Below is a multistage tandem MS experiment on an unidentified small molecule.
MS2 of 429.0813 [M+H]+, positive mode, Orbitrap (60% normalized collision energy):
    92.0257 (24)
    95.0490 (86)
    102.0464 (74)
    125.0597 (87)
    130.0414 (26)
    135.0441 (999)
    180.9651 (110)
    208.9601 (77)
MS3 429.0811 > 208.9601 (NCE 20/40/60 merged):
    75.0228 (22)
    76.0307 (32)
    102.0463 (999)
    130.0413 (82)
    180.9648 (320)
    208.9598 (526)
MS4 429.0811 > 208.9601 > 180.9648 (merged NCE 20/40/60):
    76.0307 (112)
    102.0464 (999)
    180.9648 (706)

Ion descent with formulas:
C21H22BrN2O3+ -(C12H16N2O2)-> C9H6BrO+ -(CO)-> C8H6Br+
1. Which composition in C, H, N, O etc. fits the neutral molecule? C21H21BrN2O3
2. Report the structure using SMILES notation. COc1ccc(C(=O)N2CCN(C(=O)C=Cc3ccc(Br)cc3)CC2)cc1
